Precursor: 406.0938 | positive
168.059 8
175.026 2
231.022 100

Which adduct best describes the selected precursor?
[M+Na]+
Formula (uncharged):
C20H18ClN3O3
Determine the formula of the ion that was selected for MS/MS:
C20H18ClN3NaO3+
Annotated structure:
O=C(c1ccc(Oc2cccc(Cl)c2)cc1)N1CCCCC1c1ncon1
State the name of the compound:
1-[4-(3-chlorophenoxy)benzoyl]-2-(1,2,4-oxadiazol-3-yl)piperidine
Which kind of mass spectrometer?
Bruker timsTOF Pro 2
Collision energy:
40 eV
CCS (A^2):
208.3
